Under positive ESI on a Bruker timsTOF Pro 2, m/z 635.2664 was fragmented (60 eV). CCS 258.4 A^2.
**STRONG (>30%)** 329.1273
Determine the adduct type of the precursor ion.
[2M+Na]+
Candidate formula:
C16H19FN2O3
Main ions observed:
329.1273 C16H19FN2NaO3+
Calc. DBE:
8
